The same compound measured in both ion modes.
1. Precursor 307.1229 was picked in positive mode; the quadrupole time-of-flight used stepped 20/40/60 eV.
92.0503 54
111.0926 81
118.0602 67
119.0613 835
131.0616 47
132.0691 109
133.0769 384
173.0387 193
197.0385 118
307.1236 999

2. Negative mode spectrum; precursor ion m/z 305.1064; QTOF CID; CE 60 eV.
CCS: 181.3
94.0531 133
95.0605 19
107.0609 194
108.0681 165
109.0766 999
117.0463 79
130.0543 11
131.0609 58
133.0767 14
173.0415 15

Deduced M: 306.1156 from 307.1229 as [M+H]+, 306.1137 from 305.1064 as [M-H]-.
Q: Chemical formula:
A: C14H18N4O2S
Q: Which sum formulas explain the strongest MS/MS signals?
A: from the [M-H]- precursor, 117.0463 C7H5N2-; 109.0766 C6H9N2-; 108.0681 C6H8N2-; 107.0609 C6H7N2-; 94.0531 C5H6N2-
Q: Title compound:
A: N-(2-cyclopropylpyridin-3-yl)-1,3,5-trimethyl-1H-pyrazole-4-sulfonamide
Q: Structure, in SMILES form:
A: c1ccnc(C2CC2)c1NS(=O)(=O)c1c(C)nn(C)c1C
